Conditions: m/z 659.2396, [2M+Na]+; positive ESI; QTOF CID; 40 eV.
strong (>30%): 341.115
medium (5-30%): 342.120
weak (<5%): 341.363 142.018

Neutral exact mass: 318.1247. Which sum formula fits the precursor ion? C32H38Cl2N8NaO2+. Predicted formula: C16H19ClN4O. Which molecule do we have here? 7-chloro-1-(2-ethyl-5-methyl-2H-1,2,3-triazole-4-carbonyl)-2,3,4,5-tetrahydro-1H-1-benzazepine. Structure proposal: CCn1nc(C)c(C(=O)N2CCCCc3cc(Cl)ccc32)n1.
